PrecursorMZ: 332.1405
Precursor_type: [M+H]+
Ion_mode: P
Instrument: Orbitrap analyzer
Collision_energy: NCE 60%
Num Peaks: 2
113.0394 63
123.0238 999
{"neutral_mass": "331.1332", "candidate_formulas": "C17H18FN3O3 (0.0 ppm), C14H23Cl2N5 (+0.5 ppm), C15H23FNO4P (-5.0 ppm); 29 CHNOPSFCl formulas within 5 ppm", "formula": "C17H18FN3O3", "fragments": "123.0238 C7H4FO+", "name": "1-(2-fluorobenzoyl)-N-(5-methyl-1,2-oxazol-3-yl)piperidine-4-carboxamide", "smiles": "Cc1cc(NC(=O)C2CCN(C(=O)c3ccccc3F)CC2)no1"}
